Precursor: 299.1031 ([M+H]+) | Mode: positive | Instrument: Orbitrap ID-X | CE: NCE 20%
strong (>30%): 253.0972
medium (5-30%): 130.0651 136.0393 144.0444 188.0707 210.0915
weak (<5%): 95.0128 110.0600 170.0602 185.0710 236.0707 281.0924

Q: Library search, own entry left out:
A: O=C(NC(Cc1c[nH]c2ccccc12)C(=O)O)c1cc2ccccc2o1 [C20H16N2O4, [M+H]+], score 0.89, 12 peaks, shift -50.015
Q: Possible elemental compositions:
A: C9H14N8O2S (-0.7 ppm), C16H14N2O4 (+1.6 ppm), C9H11F5N6 (-2.4 ppm), C19H13F3 (-3.7 ppm); 21 CHNOPSFCl formulas within 5 ppm
Q: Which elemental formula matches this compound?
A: C16H14N2O4
Q: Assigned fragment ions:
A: 253.0972 C15H13N2O2+; 236.0707 C15H10NO2+; 188.0707 C11H10NO2+; 136.0393 C7H6NO2+; 130.0651 C9H8N+; 95.0128 C5H3O2+
Q: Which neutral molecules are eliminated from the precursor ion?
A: CH2O2 (formic acid (or H2O + CO)) to 253.0972
Q: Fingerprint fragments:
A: 130.0651 = indolylmethyl (quinolinium)
Q: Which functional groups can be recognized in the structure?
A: carboxylic acid, amide, benzene ring, indole, furan
Q: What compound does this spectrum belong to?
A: 2-[(Furan-2-carbonyl)-amino]-3-(1H-indol-3-yl)-propionic acid
Q: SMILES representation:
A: O=C(NC(Cc1c[nH]c2ccccc12)C(=O)O)c1ccco1
